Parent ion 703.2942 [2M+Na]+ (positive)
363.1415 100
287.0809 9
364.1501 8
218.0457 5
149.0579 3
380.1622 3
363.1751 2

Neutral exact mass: 340.1535. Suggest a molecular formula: C18H20N4O3. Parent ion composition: C36H40N8NaO6+. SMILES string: Cc1noc(C2CC(O)CN2C(=O)CCn2ccc3ccccc32)n1. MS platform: Bruker timsTOF Pro 2. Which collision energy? 60 eV. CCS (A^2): 243.2.
